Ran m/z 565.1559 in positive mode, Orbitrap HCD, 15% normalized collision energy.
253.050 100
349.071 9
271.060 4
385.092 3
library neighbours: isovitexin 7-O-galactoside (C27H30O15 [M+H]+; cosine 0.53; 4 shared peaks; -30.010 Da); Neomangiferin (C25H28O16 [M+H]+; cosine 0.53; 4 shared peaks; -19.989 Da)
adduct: [M+H]+
candidate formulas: C27H32O9S2 (-0.3 ppm), C21H28ClF6N4O3P (-1.0 ppm), C26H28O14 (+1.3 ppm), C28H28N4O5S2 (-2.6 ppm); 384 CHNOPSFCl formulas within 5 ppm
formula: C26H28O14
class: Anthraquinones
np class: Polyketides; Polycyclic aromatic polyketides; Anthraquinones and anthrones
smiles: O=C1c2ccccc2C(=O)c2c1cc(OC1OC(COC3OCC(O)C(O)C3O)C(O)C(O)C1O)c(CO)c2O
name: Lucidin-3-O-primveroside
